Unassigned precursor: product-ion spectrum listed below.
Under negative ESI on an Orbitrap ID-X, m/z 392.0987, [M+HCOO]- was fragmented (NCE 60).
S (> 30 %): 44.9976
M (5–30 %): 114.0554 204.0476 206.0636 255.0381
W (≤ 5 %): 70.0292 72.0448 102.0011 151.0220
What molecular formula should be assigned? C18H21NO2S2
Which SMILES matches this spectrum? O=C(CSCc1ccccc1)NCC1(O)CCCc2sccc21
